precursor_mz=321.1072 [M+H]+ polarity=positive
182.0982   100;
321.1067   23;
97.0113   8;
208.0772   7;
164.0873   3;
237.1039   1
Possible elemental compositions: C16H17FN2O2S (+1.4 ppm), C13H21ClF4S (+3.3 ppm), C11H20N4O3S2 (+7.0 ppm), C13H19Cl2FN4 (+8.9 ppm), C21H17ClO (+9.8 ppm); 69 CHNOPSFCl formulas within 10 ppm
Which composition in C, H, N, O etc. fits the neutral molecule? C16H17FN2O2S
Molecular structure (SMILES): O=C(NCc1ccsc1)N1CCOC(c2ccccc2F)C1
MS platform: Bruker timsTOF Pro 2
Which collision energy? 20 eV
Collision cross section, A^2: 173.0
